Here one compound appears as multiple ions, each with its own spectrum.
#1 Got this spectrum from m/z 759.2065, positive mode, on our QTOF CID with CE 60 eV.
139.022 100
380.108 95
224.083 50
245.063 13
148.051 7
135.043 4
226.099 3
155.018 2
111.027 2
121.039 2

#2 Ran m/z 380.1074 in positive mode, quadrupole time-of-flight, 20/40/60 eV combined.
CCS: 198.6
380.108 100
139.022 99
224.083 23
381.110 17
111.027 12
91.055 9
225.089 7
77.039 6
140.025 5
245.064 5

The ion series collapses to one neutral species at 379.0996 from 759.2065 as [2M+H]+; 379.1001 from 380.1074 as [M+H]+.
1. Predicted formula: C20H17N3O3S
2. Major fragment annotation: from the [M+H]+ precursor, 224.083 C13H10N3O+; 139.022 C7H7OS+; 111.027 C6H7S+; 91.055 C7H7+; 77.039 C6H5+
3. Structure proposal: Cc1ccc(S(=O)(=O)c2ccc(Cn3nc4ccccn4c3=O)cc2)cc1
